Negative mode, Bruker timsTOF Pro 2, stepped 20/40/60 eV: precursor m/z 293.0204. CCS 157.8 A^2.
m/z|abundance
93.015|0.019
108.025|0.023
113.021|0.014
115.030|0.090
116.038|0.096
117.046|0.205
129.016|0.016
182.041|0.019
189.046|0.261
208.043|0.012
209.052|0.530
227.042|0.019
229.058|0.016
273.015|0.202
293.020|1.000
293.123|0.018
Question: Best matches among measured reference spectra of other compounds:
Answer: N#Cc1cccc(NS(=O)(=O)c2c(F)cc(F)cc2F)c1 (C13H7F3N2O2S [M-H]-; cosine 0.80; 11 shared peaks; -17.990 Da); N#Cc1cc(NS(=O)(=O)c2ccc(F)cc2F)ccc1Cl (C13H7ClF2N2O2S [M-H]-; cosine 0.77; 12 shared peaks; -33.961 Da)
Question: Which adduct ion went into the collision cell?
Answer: [M-H]-
Question: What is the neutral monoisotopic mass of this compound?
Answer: 294.0275
Question: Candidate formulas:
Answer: C13H8F2N2O2S (+0.8 ppm), C8H11F5N2S2 (-2.4 ppm), C15H9ClF2O2 (+6.0 ppm), C10H7ClF4N4 (-6.3 ppm); 72 CHNOPSFCl formulas within 10 ppm
Question: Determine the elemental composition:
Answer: C13H8F2N2O2S
Question: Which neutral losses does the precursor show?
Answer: FH (hydrogen fluoride) to 273.015
Question: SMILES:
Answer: N#Cc1cccc(NS(=O)(=O)c2ccc(F)cc2F)c1
